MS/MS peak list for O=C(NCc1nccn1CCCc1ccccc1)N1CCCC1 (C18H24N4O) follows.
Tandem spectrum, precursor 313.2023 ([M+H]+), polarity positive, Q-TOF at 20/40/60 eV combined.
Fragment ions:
strong (>30%): 242.1306
medium (5-30%): 313.2033 199.1239 171.0923 91.0545 81.0450
weak (<5%): 169.0765 95.0607
